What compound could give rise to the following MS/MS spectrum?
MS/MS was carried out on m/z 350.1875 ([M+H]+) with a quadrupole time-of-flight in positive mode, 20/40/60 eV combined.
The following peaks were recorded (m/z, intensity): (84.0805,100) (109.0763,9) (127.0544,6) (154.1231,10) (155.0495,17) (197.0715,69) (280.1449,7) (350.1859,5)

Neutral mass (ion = [M+H]+): 350.1875 - 1.0073 = 349.1802 Da.
10 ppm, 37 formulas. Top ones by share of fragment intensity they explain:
C21H23N3O2 +3.4 ppm, 100%
C16H24ClN7 +5.9 ppm, 95%
C14H20FN9O +7.8 ppm, 100%
Tie-break: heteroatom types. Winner C21H23N3O2 (+3.4 ppm, RDBE 12); runner-up C14H20FN9O needs more element kinds.
Assigned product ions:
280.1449 C17H18N3O+, loss of C4H6O
197.0715 C12H9N2O+, loss of C9H15NO
154.1231 C9H16NO+, loss of C12H8N2O
109.0763 C6H9N2+, loss of C15H15NO2
84.0805 C5H10N+, loss of C16H14N2O2; tetrahydropyridinium (piperidine type)
Spectrum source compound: c1(-c2ccc3ccccc3c2)nnc(C2CCCCN2C(=O)C(C)C)o1, C21H23N3O2.
